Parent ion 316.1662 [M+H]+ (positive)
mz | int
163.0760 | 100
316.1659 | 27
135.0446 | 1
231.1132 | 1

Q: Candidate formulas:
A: C17H21N3O3 (+2.0 ppm), C14H28ClF2NS (-3.1 ppm), C13H25F3NO2P (+4.5 ppm), C15H18FN7 (-5.9 ppm), C11H26ClN3O5 (+9.0 ppm); 34 CHNOPSFCl formulas within 10 ppm
Q: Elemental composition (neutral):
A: C17H21N3O3
Q: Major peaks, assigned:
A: 163.0760 C10H11O2+
Q: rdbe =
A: 9
Q: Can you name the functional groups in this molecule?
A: alcohol; secondary amine; benzene ring; pyrazole
Q: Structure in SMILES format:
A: OC1CC(NCc2cccc3c2OCCCO3)C1n1cccn1
Q: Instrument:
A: Bruker timsTOF Pro 2
Q: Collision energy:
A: 20 eV
Q: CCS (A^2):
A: 173.9
